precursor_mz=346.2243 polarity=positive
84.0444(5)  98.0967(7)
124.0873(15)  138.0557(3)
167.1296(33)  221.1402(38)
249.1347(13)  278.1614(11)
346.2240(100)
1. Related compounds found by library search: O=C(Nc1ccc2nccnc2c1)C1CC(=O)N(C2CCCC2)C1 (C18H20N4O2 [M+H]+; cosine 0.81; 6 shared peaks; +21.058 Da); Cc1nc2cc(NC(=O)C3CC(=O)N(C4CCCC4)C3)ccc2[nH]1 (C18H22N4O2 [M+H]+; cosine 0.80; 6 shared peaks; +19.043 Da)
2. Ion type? [M+H]+
3. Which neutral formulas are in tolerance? C18H27N5O2 (+1.6 ppm), C13H25F2N9 (-8.9 ppm), C18H32FNO2S (+9.4 ppm); 19 CHNOPSFCl formulas within 10 ppm
4. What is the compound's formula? C18H27N5O2
5. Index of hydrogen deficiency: 8
6. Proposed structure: CC(C)c1nnc2n1CCN(C(=O)C1CC(=O)N(C3CCCC3)C1)C2
7. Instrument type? Bruker timsTOF Pro 2
8. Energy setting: 20/40/60 eV combined
9. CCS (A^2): 184.6
